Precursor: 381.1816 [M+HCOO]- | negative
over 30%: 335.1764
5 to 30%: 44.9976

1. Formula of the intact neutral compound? C21H24N2O2
2. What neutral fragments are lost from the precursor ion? CH2O2 (formic acid from the adduct) to 335.1764
3. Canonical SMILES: CCN1C(=O)CCc2cc(NC(=O)CCCc3ccccc3)ccc21
4. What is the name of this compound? N-(1-ethyl-2-oxo-1,2,3,4-tetrahydroquinolin-6-yl)-4-phenylbutanamide
5. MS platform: Orbitrap ID-X
6. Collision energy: NCE 15%
